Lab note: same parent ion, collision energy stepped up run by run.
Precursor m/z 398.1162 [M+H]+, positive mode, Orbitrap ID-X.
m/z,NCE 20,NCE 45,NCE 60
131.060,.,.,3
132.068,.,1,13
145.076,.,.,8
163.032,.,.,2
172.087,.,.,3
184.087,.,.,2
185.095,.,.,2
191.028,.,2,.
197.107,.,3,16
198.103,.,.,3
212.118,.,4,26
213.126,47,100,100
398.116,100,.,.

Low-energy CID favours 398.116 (C20H20N3O4S+), whereas high-energy CID favours 213.126 (C13H15N3+).
Q: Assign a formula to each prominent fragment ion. 213.126 C13H15N3+; 212.118 C13H14N3+; 197.107 C13H13N2+. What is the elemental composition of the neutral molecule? C20H19N3O4S. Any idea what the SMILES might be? O=S(=O)(Nc1ccccc1-c1cn2c(n1)CCCC2)c1ccc2c(c1)OCO2.
